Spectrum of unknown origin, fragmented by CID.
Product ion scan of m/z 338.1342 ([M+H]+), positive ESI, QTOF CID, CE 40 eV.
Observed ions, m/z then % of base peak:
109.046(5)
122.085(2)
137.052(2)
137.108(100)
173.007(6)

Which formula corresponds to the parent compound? C16H20FN3O2S
Key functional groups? sulfonamide, benzene ring, imidazole, aryl fluoride
SMILES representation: Cc1cccc(F)c1S(=O)(=O)N1CC(C)(C)C1c1nccn1C
